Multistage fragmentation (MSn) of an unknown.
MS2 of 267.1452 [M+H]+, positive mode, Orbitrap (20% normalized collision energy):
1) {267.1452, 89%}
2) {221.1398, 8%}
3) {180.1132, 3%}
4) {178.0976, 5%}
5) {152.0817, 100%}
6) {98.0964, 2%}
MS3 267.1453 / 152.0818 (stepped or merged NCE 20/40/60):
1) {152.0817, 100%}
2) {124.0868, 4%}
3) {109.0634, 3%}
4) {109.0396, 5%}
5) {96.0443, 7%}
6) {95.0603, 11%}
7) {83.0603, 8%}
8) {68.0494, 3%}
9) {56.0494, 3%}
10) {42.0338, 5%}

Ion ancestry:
C12H19N4O3+, minus C5H9NO2 gives C7H10N3O+
Q: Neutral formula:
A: C12H18N4O3
Q: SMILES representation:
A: COc1ccnc(N2CCN(C(C)C(=O)O)CC2)n1
